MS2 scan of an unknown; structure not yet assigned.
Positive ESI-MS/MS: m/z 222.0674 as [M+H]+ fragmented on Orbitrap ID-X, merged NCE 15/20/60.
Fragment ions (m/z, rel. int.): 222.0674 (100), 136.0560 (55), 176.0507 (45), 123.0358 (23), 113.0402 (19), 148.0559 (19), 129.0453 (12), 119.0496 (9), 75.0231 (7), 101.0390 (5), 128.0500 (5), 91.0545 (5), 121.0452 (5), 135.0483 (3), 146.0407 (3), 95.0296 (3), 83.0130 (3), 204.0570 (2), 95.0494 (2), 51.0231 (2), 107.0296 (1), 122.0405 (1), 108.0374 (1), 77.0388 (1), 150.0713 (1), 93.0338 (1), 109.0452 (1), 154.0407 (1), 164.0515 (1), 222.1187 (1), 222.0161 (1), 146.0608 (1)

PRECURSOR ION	C10H9FN3O2+
FORMULA	C10H8FN3O2
SMILES	Cc1c(C(=O)O)nnn1-c1ccc(F)cc1
